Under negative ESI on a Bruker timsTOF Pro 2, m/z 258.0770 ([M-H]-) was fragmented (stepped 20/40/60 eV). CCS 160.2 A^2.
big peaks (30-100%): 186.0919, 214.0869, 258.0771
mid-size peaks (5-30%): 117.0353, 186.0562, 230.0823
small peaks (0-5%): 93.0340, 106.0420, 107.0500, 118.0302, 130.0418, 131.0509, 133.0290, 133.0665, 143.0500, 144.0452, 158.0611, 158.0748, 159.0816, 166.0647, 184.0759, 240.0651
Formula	C14H13NO4
Groups	carboxylic acid; amide; benzene ring; pyrrolidine; furan
Smiles	O=C(O)C1CCCN1C(=O)c1coc2ccccc12
